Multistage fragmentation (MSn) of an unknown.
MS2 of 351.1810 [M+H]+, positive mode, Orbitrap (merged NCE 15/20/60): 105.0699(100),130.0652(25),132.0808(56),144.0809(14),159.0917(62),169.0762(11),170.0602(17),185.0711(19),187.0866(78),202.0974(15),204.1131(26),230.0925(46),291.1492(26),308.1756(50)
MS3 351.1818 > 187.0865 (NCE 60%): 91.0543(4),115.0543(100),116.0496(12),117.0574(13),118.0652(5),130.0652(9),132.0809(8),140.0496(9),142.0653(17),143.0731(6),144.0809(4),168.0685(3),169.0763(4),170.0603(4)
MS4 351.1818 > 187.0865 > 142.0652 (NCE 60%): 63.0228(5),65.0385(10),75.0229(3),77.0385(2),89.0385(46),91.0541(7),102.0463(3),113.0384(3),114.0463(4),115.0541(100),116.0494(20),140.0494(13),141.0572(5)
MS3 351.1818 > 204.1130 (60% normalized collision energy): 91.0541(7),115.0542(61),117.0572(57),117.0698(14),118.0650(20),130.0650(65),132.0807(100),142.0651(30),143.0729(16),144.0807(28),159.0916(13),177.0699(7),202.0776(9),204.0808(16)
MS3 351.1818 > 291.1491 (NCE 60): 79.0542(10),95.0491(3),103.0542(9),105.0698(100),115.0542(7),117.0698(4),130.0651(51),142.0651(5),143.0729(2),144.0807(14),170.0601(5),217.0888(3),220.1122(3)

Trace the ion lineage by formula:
C20H23N4O2+ -(C9H12N2O)-> C11H11N2O+ -(CH3NO)-> C10H8N+
C20H23N4O2+ -(C9H9NO)-> C11H14N3O+
C20H23N4O2+ -(CH4N2O)-> C19H19N2O+
Formula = C20H22N4O2
Smiles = CC(NC(=O)C(Cc1c[nH]c2ccccc12)NC(N)=O)c1ccccc1
